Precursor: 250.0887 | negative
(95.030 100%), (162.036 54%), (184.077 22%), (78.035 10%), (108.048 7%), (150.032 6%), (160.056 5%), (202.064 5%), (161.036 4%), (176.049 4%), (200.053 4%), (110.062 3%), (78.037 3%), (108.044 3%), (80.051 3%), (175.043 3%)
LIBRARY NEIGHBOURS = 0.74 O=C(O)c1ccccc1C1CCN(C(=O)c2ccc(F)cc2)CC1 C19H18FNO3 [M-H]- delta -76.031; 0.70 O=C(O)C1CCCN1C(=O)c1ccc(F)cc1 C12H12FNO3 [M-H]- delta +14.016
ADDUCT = [M-H]-
CANDIDATE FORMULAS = C13H14FNO3 (+0.8 ppm), C6H14FN7OS (-1.9 ppm), C10H15F2NO4 (-3.7 ppm), C11H14ClN5 (+8.8 ppm), C11H11F2N5 (-9.1 ppm); 16 CHNOPSFCl formulas within 10 ppm
FORMULA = C13H14FNO3
PRECURSOR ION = C13H13FNO3-
SMILES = O=C(O)C1CCCCN1C(=O)c1ccc(F)cc1
INSTRUMENT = Bruker timsTOF Pro 2
COLLISION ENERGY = 60 eV
CCS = 157.0
